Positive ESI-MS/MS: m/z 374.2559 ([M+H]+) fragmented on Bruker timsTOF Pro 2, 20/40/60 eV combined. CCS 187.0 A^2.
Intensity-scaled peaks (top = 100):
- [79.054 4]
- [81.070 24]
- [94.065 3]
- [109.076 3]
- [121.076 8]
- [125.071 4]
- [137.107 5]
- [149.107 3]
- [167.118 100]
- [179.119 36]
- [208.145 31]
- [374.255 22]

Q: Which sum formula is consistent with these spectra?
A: C20H31N5O2
Q: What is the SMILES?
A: CCc1noc(C2CCC(NCC3CCOC3c3ccnn3CC)CC2)n1
